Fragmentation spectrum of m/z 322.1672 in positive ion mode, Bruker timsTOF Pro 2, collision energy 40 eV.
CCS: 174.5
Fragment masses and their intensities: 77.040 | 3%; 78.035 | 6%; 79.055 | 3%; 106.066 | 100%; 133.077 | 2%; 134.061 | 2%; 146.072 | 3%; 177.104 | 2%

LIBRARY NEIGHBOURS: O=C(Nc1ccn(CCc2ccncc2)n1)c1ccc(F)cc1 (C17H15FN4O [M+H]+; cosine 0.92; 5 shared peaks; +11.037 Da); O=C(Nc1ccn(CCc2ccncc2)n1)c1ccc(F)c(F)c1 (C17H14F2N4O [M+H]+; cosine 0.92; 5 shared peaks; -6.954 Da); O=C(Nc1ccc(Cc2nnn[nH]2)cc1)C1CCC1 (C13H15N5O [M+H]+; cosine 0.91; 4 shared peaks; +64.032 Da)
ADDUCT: [M+H]+
NEUTRAL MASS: 321.1590
FORMULA: C18H19N5O
SMILES: CCc1cccnc1C(=O)N1CCN(c2cc(C#N)ccn2)CC1
